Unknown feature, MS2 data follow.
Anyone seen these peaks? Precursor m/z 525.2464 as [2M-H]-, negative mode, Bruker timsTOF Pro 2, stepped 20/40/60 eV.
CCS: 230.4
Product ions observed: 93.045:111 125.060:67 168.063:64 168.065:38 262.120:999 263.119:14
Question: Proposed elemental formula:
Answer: C13H17N3O3
Question: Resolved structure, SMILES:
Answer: O=C(Nc1cccnc1)NC1CCC(C(=O)O)CC1
